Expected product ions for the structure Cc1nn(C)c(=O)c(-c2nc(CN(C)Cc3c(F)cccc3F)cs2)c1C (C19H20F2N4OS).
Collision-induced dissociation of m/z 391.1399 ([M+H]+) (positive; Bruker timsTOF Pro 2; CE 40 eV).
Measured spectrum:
{"peaks": [[164.0828,52],[177.0454,3],[203.0279,5],[206.0756,12],[219.0468,2],[234.0702,100]]}
